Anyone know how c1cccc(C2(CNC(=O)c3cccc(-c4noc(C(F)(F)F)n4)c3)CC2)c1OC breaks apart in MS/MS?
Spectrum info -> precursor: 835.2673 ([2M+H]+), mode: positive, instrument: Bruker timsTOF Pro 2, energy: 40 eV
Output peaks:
intense, over 30%: m/z 161.0964 [C11H13O+], 418.1378 [C21H19F3N3O3+]
moderate, 5 to 30%: m/z 241.0223 [C10H4F3N2O2+], 258.0485 [C10H7F3N3O2+]
Ion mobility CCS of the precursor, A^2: 264.9
